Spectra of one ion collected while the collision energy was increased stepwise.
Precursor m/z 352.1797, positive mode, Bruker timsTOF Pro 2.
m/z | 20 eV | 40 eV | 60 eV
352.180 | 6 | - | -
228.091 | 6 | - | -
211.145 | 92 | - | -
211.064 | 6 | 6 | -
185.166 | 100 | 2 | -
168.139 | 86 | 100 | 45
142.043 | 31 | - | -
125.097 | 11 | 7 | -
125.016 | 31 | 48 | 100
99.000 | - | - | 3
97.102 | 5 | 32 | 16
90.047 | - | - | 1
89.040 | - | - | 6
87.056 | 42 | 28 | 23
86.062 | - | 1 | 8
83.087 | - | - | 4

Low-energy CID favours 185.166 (C10H21N2O+), whereas high-energy CID favours 125.016 (C7H6Cl+).
adduct	[M+H]+
fragments	211.145 C11H19N2O2+; 185.166 C10H21N2O+; 168.139 C10H18NO+; 142.043 C7H9ClN+; 125.097 C8H13O+; 125.016 C7H6Cl+; 97.102 C7H13+; 87.056 C3H7N2O+
formula	C18H26ClN3O2
smiles	O=C(CC1CCCCC1)NCCNC(=O)NCc1ccc(Cl)cc1
